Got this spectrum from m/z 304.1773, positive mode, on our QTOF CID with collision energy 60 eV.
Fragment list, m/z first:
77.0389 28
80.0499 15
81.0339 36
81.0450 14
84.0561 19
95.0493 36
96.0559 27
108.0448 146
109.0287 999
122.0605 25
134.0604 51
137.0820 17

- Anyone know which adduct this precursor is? [M+H]+
- Precursor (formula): C15H22N5O2+
- Which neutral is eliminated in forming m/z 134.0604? C7H14N4O
- Formula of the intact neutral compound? C15H21N5O2
- Which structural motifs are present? amide; tertiary amine; furan
- So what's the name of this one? dimethyl({[3-methyl-7-(4-methylfuran-3-carbonyl)-5H,6H,7H,8H-[1,2,4]triazolo[4,3-a]pyrazin-6-yl]methyl})amine
- Compound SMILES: Cc1cocc1C(=O)N1Cc2nnc(C)n2CC1CN(C)C
